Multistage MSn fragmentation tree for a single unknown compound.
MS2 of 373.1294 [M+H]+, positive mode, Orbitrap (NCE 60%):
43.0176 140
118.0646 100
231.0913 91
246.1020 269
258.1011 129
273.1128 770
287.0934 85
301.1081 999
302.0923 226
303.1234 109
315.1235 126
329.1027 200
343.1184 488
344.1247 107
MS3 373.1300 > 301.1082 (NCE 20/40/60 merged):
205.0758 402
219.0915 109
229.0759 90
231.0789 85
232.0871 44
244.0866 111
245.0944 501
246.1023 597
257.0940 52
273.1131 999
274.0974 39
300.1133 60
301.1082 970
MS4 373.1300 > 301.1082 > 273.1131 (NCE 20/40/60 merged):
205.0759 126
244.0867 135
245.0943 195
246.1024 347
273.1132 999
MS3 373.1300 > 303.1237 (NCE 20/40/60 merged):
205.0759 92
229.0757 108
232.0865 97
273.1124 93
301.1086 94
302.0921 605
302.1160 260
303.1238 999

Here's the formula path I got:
C21H17N4O3+ -(C3H4O2)-> C18H13N4O+ -(CO)-> C17H13N4+
C21H17N4O3+ -(C3H2O2)-> C18H15N4O+
{"formula": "C21H16N4O3", "smiles": "CC(=O)c1oc2nc3c(c(C)nn3-c3ccccc3)c(-c3ccco3)c2c1N"}
